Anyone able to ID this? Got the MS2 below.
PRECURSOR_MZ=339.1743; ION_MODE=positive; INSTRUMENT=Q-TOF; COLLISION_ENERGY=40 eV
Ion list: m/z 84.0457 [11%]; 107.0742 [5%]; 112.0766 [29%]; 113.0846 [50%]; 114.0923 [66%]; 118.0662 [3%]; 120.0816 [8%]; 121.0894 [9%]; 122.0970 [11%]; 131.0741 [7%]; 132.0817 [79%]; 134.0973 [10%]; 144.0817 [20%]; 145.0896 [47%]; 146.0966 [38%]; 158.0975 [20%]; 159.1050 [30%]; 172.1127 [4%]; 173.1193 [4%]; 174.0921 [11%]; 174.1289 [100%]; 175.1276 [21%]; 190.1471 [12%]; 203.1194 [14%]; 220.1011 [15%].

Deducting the [M+H]+ adduct from the precursor gives 339.1743 - 1.0073 = 338.1670 Da.
Taking C17H26N2O3S from the 43 candidates at 10 ppm (+1.8 ppm error, RDBE 6).
Breaking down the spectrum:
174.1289 C12H16N+, loss of C5H11NO3S
145.0896 C10H11N+, loss of C7H16NO3S
132.0817 C9H10N+, loss of C8H17NO3S
114.0923 C6H12NO+, loss of C11H15NO2S
113.0846 C6H11NO+, loss of C11H16NO2S
Rough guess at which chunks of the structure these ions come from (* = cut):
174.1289 *Cc1ccccc1N(C)CC(*)CC
132.0817 *Cc1ccccc1N(C)C*
Name: 1-(3-ethyl-1-methyl-2,3,4,5-tetrahydro-1H-1,4-benzodiazepin-4-yl)-2-(propane-2-sulfonyl)ethan-1-one; Formula: C17H26N2O3S; SMILES: C(C)C1CN(C)c2ccccc2CN1C(=O)CS(=O)(=O)C(C)C
